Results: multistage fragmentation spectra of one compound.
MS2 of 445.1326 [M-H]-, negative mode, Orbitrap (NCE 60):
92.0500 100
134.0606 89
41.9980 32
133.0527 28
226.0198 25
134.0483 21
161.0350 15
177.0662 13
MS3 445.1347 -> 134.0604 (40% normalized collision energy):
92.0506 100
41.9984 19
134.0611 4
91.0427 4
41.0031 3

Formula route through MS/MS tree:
C24H21N4O3S- -(C16H13N3O2S)-> C8H8NO-
What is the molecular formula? C24H22N4O3S
Give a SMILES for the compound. c1ccnc2c1C(=O)N(CC)c1ccc(CNC(=O)c3ccc(NC(C)=O)cc3)cc1S2
What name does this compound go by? 4-ACETAMIDO-N-[(6-ETHYL-5-OXO-5,6-DIHYDROPYRIDO[2,3-B][1,5]BENZOTHIAZEPIN-9-YL)METHYL]BENZAMIDE
